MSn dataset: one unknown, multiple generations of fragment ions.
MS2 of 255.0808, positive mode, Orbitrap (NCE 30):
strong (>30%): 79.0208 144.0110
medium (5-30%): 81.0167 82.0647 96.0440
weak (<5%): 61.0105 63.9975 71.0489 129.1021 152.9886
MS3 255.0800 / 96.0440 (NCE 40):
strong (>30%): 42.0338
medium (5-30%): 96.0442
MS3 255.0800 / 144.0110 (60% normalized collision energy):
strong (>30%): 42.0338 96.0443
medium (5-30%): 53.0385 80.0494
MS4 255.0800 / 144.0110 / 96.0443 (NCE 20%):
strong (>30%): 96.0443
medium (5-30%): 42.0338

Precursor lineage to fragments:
C11H15N2O3S+, minus C6H9NO2S gives C5H6NO+
C11H15N2O3S+, minus C6H9NO gives C5H6NO2S+, minus OS gives C5H6NO+
Question: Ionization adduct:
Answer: [M+H-H2O]+
Question: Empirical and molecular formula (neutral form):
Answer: C11H16N2O4S
Question: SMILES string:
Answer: Cn1ccc(S(=O)(=O)N2CCC(C(=O)O)CC2)c1
